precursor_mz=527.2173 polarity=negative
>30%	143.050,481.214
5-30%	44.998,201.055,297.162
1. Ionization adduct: [M+HCOO]-
2. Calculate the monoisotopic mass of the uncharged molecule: 482.2206
3. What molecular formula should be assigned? C30H30N2O4
4. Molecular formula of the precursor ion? C31H31N2O6-
5. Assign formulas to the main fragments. 481.214 C30H29N2O4-; 143.050 C10H7O-
6. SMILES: O=C(COc1ccc2ccccc2c1)NC1CCCCC1NC(=O)COc1ccc2ccccc2c1
7. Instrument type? Orbitrap ID-X
8. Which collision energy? NCE 15
